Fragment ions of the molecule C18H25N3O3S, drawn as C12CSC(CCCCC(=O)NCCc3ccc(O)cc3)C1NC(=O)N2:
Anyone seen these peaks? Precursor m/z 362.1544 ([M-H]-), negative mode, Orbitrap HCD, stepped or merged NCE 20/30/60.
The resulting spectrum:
362.1527 = 100% "C18H24N3O3S-", 328.1653 = 30% "C18H22N3O3-", 41.9981 = 29% "CNO-", 316.1651 = 22% "C17H22N3O3-", 285.1595 = 17% "C17H21N2O2-", 230.1177 = 6% "C14H16NO2-", 119.0497 = 4% "C8H7O-", 287.1389 = 4% "C16H19N2O3-", 319.1474 = 3% "C17H23N2O2S-", 58.0294 = 3% "C2H4NO-", 196.1085 = 2% "C9H14N3O2-", 97.0402 = 2% "C4H5N2O-", 289.1542 = 2% "C16H21N2O3-"
